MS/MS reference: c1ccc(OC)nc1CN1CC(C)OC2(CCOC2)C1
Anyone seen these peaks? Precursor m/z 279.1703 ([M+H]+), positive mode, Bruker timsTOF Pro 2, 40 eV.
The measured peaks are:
mz:77.039 ab:13.0
mz:79.043 ab:3.9
mz:79.055 ab:9.3
mz:83.050 ab:8.5
mz:84.082 ab:3.6
mz:92.050 ab:7.8
mz:94.066 ab:9.9
mz:107.037 ab:6.1
mz:122.061 ab:100.0
mz:124.076 ab:5.0
mz:151.087 ab:3.3
mz:162.092 ab:4.7
mz:170.119 ab:7.2
mz:179.119 ab:7.5
mz:209.129 ab:6.7
